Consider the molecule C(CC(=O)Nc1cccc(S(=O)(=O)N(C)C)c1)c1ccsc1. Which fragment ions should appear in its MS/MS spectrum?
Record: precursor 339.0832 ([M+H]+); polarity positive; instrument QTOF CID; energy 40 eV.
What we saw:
(202.069 49)(C12H12NS+) (201.068 12)(C8H13N2O2S+) (197.084 8) (188.053 33) (187.047 22) (186.041 8) (185.043 10) (176.053 12)
(174.037 12) (169.089 40) (168.081 23) (159.027 27) (156.081 9) (155.073 17) (154.067 14) (139.022 36)(C7H7OS+)
(115.055 10) (111.027 57)(C6H7S+) (97.011 100)(C5H5S+) (92.050 44)(C6H6N+)
